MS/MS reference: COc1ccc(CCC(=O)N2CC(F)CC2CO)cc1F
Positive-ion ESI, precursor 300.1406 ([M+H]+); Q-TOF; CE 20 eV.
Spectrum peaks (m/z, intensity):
m 5-30% | 102.072 [C5H9FN+], 139.056, 282.131 [C15H18F2NO2+]
s 30-100% | 120.082 [C5H11FNO+], 300.142 [C15H20F2NO3+]
Collision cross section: 160.9
